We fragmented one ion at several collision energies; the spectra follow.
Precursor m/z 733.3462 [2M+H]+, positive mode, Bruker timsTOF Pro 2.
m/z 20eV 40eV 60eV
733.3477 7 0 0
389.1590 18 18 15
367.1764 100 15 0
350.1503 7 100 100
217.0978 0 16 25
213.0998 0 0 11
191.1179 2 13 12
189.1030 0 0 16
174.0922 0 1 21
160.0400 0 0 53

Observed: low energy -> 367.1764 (C20H23N4O3+) base peak; high energy -> 350.1503 (C20H20N3O3+) base peak.
1. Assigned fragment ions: 367.1764 C20H23N4O3+, 350.1503 C20H20N3O3+, 217.0978 C12H13N2O2+, 191.1179 C11H15N2O+, 189.1030 C11H13N2O+, 174.0922 C11H12NO+, 160.0400 C9H6NO2+
2. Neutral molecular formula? C20H22N4O3
3. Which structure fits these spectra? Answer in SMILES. CC(=O)Nc1cccc2c1CCN(C(=O)Nc1ccc(C)c(C(N)=O)c1)C2
